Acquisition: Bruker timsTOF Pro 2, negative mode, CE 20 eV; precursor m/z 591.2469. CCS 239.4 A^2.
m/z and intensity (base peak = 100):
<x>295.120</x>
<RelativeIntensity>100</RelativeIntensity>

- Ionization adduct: [2M-H]-
- Chemical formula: C16H16N4O2
